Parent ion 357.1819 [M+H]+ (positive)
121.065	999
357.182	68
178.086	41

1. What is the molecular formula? C20H24N2O4
2. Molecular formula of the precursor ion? C20H25N2O4+
3. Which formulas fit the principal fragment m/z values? 178.086 C10H12NO2+, 121.065 C8H9O+
4. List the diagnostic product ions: 121.065 = methoxybenzyl
5. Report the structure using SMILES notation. COc1ccc(CN(C)CC(=O)Nc2ccc3c(c2)OCCCO3)cc1
6. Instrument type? Bruker timsTOF Pro 2
7. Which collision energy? 20 eV
8. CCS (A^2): 190.1
